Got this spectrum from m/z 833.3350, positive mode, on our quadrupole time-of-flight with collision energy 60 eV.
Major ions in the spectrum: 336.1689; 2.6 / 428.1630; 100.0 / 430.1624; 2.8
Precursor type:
[2M+Na]+
Which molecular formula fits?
C20H27N3O4S
What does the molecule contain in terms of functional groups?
amide, lactam, sulfonamide, benzene ring, piperidine
What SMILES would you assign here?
O=C1CCCN1Cc1ccc(C(=O)N2CCCC(N3CCCS3(=O)=O)C2)cc1
